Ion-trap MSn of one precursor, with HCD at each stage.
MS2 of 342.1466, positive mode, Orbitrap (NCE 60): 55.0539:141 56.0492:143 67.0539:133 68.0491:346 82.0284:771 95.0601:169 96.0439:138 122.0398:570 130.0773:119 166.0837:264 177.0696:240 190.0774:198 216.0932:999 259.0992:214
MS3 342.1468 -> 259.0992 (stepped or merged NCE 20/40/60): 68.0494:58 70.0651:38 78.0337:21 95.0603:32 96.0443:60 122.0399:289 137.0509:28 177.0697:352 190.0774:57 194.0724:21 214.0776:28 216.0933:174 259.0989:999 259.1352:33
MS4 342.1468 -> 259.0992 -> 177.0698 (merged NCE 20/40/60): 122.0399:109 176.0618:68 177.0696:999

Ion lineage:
C16H17FN7O+ -(C3H5N3)-> C13H12FN4O+ -(C4H4NO)-> C9H8FN3+
1. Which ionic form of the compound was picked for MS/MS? [M+H]+
2. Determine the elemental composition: C16H16FN7O
3. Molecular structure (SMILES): c1cc(F)ccc1-c1nnc2n1CC(NC(=O)c1cnnn1C)CC2
